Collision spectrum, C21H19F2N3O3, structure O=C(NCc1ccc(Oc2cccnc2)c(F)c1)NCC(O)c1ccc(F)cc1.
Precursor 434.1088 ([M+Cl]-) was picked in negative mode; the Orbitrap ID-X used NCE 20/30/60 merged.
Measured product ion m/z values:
m_z=434.108; i=100 / m_z=112.985; i=96 / m_z=180.046; i=60 / m_z=388.076; i=55 / m_z=398.132; i=47 / m_z=320.094; i=30 / m_z=41.998; i=23
